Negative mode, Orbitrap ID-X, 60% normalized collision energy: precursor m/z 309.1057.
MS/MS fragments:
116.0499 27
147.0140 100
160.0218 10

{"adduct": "[M-H]-", "formula": "C18H18N2OS", "smiles": "Cc1cc(C)cc(NC(=O)CSc2c[nH]c3ccccc23)c1"}
